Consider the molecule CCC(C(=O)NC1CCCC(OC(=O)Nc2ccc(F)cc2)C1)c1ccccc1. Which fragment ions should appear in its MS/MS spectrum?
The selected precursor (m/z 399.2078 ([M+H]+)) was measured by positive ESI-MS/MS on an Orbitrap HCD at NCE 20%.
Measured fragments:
81.070 <2> C6H9+
98.096 <14> C6H12N+
119.085 <3> C9H11+
164.107 <34> C10H14NO+
244.170 <100> C16H22NO+
262.180 <2> C16H24NO2+
